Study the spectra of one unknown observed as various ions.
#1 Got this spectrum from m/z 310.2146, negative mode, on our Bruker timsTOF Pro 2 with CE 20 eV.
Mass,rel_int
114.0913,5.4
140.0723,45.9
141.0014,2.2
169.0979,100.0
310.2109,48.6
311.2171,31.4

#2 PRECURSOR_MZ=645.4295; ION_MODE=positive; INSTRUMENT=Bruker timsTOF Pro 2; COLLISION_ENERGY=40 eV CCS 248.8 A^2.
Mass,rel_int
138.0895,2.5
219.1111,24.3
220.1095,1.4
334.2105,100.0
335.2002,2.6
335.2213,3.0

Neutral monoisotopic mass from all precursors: 311.2219 from 310.2146 as [M-H]-, 311.2201 from 645.4295 as [2M+Na]+.
{"formula": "C16H29N3O3", "fragments": "from the [M-H]- precursor, 169.0979 C8H13N2O2-; 140.0723 C7H10NO2-; 114.0913 C6H12NO-", "smiles": "CN(C)C(=O)C1(CNC(=O)NC2(CO)CCCC2)CCCC1"}
